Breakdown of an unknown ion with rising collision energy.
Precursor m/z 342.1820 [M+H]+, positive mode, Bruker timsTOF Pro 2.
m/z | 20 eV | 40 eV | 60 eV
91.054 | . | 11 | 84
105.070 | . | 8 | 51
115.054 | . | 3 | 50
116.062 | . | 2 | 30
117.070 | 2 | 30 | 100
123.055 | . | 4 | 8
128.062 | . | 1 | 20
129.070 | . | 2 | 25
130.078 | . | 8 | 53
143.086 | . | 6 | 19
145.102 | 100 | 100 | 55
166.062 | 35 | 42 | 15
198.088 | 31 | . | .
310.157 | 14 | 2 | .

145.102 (C11H13+) dominates at low energy and 117.070 (C9H9+) at high energy.
Q: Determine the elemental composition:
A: C19H23N3O3
Q: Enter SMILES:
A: O(C)CCn1nc(C(=O)NC2CCCCc3ccccc32)ccc1=O
